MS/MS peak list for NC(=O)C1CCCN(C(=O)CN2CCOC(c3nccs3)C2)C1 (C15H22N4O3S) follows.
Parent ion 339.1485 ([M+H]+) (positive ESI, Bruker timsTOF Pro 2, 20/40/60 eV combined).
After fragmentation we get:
{84.0450, 9} (C4H6NO+)
{85.0537, 4}
{86.0068, 7} (C3H4NS+)
{98.0070, 4} (C4H4NS+)
{98.0612, 18} (C5H8NO+)
{100.0215, 7} (C4H6NS+)
{110.0083, 3} (C5H4NS+)
{112.0219, 61} (C5H6NS+)
{136.0201, 3}
{139.0335, 3} (C6H7N2S+)
{141.1042, 7} (C7H13N2O+)
{152.0720, 3} (C8H10NO2+)
{152.0759, 2}
{153.0498, 2} (C7H9N2S+)
{155.0636, 10} (C7H11N2S+)
{165.0439, 2}
{183.0590, 99} (C8H11N2OS+)
{240.1362, 6}
{254.1504, 14} (C12H20N3O3+)
{339.1493, 100} (C15H23N4O3S+)
CCS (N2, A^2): 177.8
